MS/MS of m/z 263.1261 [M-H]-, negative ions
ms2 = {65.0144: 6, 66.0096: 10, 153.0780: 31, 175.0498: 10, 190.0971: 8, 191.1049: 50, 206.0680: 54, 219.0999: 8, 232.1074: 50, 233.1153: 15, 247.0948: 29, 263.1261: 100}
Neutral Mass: 264.1335
Formula: C11H16N6O2
Fragments: 232.1074 C10H12N6O-; 206.0680 C8H8N5O2-; 191.1049 C8H11N6-
Smiles: C1CN(c2nc3nc(COC)cc(=O)n3[nH]2)CCN1
Instrument: Orbitrap ID-X, MSn scans merged into one pseudo-MS2
Collision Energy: stepped or merged NCE 20/40/60
